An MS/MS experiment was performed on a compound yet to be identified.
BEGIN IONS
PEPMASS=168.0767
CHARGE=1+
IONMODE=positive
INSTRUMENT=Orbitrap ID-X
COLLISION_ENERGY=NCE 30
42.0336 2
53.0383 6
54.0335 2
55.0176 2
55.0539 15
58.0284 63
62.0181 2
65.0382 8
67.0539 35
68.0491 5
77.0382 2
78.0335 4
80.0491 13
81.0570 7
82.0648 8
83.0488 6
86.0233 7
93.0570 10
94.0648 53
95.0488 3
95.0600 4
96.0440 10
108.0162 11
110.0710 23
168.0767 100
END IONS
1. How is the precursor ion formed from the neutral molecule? [M+H]+
2. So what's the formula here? C7H9N3O2
3. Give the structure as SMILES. C1CC1c1cn(CC(=O)O)nn1
